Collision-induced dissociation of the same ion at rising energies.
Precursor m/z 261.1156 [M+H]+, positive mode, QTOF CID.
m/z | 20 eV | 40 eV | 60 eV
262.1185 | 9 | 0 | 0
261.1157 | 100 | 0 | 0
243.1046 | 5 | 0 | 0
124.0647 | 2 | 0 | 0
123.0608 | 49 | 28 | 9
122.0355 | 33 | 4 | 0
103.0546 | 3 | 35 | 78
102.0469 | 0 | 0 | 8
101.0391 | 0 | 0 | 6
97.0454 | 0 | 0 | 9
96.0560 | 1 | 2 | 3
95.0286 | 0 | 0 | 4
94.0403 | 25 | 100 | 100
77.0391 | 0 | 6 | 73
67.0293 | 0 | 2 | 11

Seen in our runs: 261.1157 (C13H14FN4O+) tops the low-energy scan, 94.0403 (C4H4N3+) tops the high-energy scan.
Question: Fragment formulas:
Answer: 123.0608 C8H8F+, 122.0355 C5H4N3O+, 103.0546 C8H7+, 94.0403 C4H4N3+, 77.0391 C6H5+
Question: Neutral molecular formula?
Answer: C13H13FN4O
Question: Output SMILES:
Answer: Nc1nccnc1C(=O)NCCc1ccccc1F
